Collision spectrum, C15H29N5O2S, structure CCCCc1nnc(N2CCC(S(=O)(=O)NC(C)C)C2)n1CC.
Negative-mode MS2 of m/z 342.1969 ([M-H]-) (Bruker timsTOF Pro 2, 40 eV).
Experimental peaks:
Intense [> 30 %]: 122.029 | Moderate [5–30 %]: 63.962; 64.970; 105.997; 121.020; 139.099 | Faint [≤ 5 %]: 162.059; 250.204
